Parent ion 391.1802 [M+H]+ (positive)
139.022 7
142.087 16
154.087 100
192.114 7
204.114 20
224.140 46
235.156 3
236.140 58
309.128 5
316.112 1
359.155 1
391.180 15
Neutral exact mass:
390.1726
Which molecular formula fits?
C19H26N4O3S
Which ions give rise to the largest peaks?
309.128 C15H21N2O3S+, 236.140 C12H18N3O2+, 224.140 C11H18N3O2+, 204.114 C11H14N3O+, 192.114 C10H14N3O+, 154.087 C8H12NO2+, 142.087 C7H12NO2+, 139.022 C7H7OS+
Rings/DBs:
9
Suggested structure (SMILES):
COCCN1C(=O)CC(CNC(=O)c2csc(C)c2C)C1c1cnn(C)c1
Instrument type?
Bruker timsTOF Pro 2
Energy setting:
20 eV
Collision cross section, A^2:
191.8
